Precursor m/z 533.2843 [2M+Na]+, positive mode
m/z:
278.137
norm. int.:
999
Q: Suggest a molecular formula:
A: C13H21NO4
Q: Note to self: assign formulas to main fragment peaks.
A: 278.137 C13H21NNaO4+
Q: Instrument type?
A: Bruker timsTOF Pro 2
Q: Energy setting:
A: 40 eV
Q: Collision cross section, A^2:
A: 218.4
